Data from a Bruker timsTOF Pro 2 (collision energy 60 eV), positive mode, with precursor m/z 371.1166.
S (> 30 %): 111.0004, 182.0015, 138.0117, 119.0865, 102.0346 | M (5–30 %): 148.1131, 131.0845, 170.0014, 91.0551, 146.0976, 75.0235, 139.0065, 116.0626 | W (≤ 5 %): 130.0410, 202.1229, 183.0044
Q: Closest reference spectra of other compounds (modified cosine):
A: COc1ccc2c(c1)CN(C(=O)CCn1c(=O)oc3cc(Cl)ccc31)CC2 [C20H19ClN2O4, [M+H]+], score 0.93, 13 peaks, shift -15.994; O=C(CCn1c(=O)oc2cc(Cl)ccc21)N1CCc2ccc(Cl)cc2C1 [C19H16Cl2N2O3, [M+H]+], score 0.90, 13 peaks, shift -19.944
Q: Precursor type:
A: [M+H]+
Q: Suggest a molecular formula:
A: C20H19ClN2O3
Q: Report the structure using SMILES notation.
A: Cc1cccc2c1CCN(C(=O)CCn1c(=O)oc3cc(Cl)ccc31)C2
